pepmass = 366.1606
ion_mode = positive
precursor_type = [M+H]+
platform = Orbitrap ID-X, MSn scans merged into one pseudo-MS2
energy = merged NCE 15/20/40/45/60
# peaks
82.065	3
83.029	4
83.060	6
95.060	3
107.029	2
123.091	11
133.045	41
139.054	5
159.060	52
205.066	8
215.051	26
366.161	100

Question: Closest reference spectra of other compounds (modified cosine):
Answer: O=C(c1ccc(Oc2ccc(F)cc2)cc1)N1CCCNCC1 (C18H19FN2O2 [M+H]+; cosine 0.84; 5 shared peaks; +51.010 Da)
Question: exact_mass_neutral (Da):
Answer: 365.1540
Question: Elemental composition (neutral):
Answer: C21H20FN3O2
Question: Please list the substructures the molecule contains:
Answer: amide; benzene ring; imidazole; aryl fluoride
Question: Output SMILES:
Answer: Cc1nccn1CC1CN(C(=O)c2cccc(Oc3ccc(F)cc3)c2)C1
